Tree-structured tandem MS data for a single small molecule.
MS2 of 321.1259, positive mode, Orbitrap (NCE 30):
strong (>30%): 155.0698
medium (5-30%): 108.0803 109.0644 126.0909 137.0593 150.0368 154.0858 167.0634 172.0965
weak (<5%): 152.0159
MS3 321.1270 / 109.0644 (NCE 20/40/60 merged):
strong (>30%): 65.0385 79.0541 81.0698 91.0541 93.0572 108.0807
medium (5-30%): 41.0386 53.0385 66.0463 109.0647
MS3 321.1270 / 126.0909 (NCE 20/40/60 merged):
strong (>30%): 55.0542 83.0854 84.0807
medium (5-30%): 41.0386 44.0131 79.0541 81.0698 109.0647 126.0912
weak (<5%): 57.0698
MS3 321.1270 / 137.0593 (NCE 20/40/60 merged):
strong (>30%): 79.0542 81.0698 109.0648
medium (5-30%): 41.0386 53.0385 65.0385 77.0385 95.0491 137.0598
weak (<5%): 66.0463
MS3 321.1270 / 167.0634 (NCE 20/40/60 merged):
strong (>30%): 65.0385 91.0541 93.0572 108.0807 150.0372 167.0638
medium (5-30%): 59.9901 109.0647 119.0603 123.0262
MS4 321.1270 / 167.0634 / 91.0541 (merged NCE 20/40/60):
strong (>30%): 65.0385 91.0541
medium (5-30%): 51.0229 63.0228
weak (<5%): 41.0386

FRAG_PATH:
C16H21N2O3S+, minus C9H12N2O2S gives C7H9O+
C16H21N2O3S+, minus C9H9NO2S gives C7H12NO+
C16H21N2O3S+, minus C8H12N2OS gives C8H9O2+
C16H21N2O3S+, minus C8H10O3 gives C8H11N2S+, minus CH4N2S gives C7H7+
Adduct: [M+H]+
Formula: C16H20N2O3S
Smiles: Cc1cccc(NC(=S)NC(=O)CC2CC(C)(C)OC2=O)c1
